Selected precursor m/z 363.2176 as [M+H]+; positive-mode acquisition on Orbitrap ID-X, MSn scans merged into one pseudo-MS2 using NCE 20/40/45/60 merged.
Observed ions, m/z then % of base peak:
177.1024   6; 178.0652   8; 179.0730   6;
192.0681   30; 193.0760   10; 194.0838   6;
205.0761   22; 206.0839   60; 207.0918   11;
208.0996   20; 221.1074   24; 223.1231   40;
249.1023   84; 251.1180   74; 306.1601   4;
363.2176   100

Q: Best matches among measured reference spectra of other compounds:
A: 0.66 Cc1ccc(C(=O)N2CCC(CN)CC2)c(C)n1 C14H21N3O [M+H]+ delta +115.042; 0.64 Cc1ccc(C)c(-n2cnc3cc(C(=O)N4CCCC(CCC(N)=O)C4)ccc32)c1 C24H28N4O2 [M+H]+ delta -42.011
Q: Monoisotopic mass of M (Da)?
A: 362.2107
Q: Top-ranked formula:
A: C22H26N4O
Q: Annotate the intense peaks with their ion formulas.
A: 251.1180 C16H15N2O+; 249.1023 C16H13N2O+; 206.0839 C14H10N2+
Q: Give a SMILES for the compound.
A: CCc1ccc(-c2cn3cc(C(=O)N4CCCN(C)CC4)ccc3n2)cc1
Q: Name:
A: 1-[2-(4-ETHYLPHENYL)IMIDAZO[1,2-A]PYRIDINE-6-CARBONYL]-4-METHYL-1,4-DIAZEPANE
